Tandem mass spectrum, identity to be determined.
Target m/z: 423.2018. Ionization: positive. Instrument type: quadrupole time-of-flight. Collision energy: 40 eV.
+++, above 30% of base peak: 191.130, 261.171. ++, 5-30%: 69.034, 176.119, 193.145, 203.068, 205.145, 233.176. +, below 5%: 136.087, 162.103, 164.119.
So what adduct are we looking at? [M+H]+
Which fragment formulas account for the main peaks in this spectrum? 261.171 C14H21N4O+, 233.176 C13H21N4+, 203.068 C10H10F3O+, 193.145 C10H17N4+, 176.119 C10H14N3+, 162.103 C9H12N3+, 136.087 C7H10N3+, 69.034 C4H5O+
Elemental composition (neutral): C21H25F3N4O2
RDBE: 10
Structure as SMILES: c1(OC(C)(C)C(=O)N2CCCC(c3n[nH]c(C4CC4)n3)C2)ccc(C(F)(F)F)cc1
